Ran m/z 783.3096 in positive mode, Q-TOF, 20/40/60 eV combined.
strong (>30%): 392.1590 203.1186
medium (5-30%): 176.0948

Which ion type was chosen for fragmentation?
[2M+H]+
Which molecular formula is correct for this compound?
C20H20F3N3O2
Q: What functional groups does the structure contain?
amide, lactam, aniline nitrogen, benzene ring, trifluoromethyl
Compound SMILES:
CC(Nc1ccc(N2CCCC2=O)cc1)C(=O)Nc1ccccc1C(F)(F)F
Identify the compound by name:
2-{[4-(2-oxopyrrolidin-1-yl)phenyl]amino}-N-[2-(trifluoromethyl)phenyl]propanamide
